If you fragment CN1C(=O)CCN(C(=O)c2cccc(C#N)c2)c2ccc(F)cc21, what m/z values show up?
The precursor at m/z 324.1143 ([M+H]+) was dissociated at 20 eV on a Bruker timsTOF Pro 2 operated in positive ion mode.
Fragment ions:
177.0826 1000
130.0291 829
252.0934 116
324.1145 91
270.1032 34
102.0342 27
